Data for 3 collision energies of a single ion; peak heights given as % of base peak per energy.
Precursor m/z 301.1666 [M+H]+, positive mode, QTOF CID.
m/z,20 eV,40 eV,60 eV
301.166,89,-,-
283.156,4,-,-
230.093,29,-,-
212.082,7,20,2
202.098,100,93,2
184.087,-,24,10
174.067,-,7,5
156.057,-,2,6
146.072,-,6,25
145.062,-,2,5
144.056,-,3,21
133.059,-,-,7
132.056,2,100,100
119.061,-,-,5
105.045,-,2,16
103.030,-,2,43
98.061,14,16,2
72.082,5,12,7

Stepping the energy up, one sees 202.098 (C11H12N3O+) lose its lead to 132.056 (C7H6N3+).
Fragments	230.093 C12H12N3O2+; 212.082 C12H10N3O+; 202.098 C11H12N3O+; 184.087 C11H10N3+; 146.072 C8H8N3+; 144.056 C8H6N3+; 132.056 C7H6N3+; 105.045 C6H5N2+
Formula	C16H20N4O2
Smiles	N#Cc1ccnc(N2CCCC(O)(C(=O)N3CCCC3)C2)c1
